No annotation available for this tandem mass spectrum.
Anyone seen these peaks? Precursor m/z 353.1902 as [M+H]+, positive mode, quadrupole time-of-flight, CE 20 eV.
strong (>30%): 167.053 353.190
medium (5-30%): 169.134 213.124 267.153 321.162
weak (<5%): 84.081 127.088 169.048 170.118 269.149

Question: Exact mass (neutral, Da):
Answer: 352.1821
Question: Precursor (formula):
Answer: C18H29N2O3S+
Question: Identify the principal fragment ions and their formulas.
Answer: 267.153 C14H23N2OS+, 213.124 C10H17N2O3+, 167.053 C9H11OS+
Question: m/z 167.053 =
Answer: C9H11OS+
Question: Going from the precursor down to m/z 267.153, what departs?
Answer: C4H6O2
Question: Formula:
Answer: C18H28N2O3S
Question: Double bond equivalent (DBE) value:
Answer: 6
Question: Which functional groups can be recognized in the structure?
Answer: amide, methoxy, piperidine, thiophene
Question: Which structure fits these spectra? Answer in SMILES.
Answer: COCCC(=O)N1CCC(NC(=O)c2ccc(C(C)(C)C)s2)CC1
